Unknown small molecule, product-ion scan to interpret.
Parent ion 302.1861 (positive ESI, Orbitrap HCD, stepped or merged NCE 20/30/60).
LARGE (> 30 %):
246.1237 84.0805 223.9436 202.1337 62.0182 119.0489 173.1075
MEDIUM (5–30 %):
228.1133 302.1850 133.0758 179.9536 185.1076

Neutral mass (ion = [M+H]+): 302.1861 - 1.0073 = 301.1788 Da.
Within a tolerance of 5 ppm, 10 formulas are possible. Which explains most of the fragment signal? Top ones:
C17H23N3O2 -0.7 ppm, 74%
C8H25FN7O2P -1.0 ppm, 61%
C10H23N9S -3.0 ppm, 49%
C10H20FN9O +4.4 ppm, 53%
Consensus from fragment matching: C17H23N3O2 (-0.7 ppm error, RDBE 8).
With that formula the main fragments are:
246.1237 C13H16N3O2+, loss of C4H8
228.1133 C13H14N3O+, loss of C4H10O
202.1337 C12H16N3+, loss of C5H8O2
173.1075 C11H13N2+, loss of C6H11NO2
133.0758 C8H9N2+, loss of C9H15NO2
119.0489 C8H7O+, loss of C9H17N3O
84.0805 C5H10N+, loss of C12H14N2O2
Assigned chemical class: Benzene and substituted derivatives / Toluenes
These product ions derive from Cc1ccc(C(=O)N2CCN(C(=O)CN3CCCC3)C2)cc1, molecular formula C17H23N3O2.
